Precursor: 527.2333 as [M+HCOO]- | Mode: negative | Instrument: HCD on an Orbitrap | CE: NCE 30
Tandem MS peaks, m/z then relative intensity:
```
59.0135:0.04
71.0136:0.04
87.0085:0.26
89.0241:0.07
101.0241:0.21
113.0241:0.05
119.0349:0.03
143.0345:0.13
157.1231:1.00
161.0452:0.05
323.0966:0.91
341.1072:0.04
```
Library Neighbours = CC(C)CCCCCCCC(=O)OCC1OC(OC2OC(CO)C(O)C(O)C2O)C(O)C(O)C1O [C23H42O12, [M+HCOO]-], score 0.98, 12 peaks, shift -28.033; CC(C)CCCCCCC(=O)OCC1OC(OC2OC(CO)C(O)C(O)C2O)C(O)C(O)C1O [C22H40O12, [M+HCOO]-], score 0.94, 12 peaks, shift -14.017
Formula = C21H38O12
Fragments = 323.0966 C12H19O10-; 157.1231 C9H17O2-; 87.0085 C3H3O3-
Class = Lipids and lipid-like molecules / Saccharolipids
Smiles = O=C(CCCCCC(C)C)OCC1OC(OC2OC(CO)C(O)C(O)C2O)C(O)C(O)C1O
